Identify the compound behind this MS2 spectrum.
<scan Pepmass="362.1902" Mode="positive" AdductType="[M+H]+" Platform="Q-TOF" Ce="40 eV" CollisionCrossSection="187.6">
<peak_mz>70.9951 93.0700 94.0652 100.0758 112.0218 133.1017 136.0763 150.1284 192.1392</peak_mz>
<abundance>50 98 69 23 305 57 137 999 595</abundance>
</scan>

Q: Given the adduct [M+H]+, what is the neutral mass? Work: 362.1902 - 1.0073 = 361.1829 Da.
Accurate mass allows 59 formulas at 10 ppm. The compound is C19H27N3O2S (+1.5 ppm, 8 rings plus double bonds).
Fragment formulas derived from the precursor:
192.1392 C12H18NO+, loss of C7H10N2OS
150.1284 C10H16N+, loss of C9H12N2O2S
136.0763 C8H10NO+, loss of C11H18N2OS
133.1017 C10H13+, loss of C9H15N3O2S
112.0218 C5H6NS+, loss of C14H22N2O2
Bond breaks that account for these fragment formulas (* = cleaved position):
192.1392 *C12CC3CC(C1)CC(NC(C)=O)(C3)C2
150.1284 *NC12CC3CC(CC(*)(C3)C1)C2
133.1017 *C12CC3CC(C1)CC(*)(C3)C2
112.0218 *Cc1csc(C)n1
Compound: CC(=O)NC12CC3CC(C1)CC(C(=O)N(C)Cc1csc(C)n1)(C3)C2; Formula: C19H27N3O2S
